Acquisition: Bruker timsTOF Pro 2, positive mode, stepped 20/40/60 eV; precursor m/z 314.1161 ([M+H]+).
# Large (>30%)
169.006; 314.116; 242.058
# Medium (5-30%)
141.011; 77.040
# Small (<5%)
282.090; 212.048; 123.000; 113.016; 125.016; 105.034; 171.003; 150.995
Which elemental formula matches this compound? C15H20ClNO4. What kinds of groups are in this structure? carboxylic acid, methoxy, tertiary amine, benzene ring, morpholine, aryl chloride. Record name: 4-chloro-3-{[2-(methoxymethyl)-2-methylmorpholin-4-yl]methyl}benzoic acid. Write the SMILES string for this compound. COCC1(C)CN(Cc2cc(C(=O)O)ccc2Cl)CCO1.
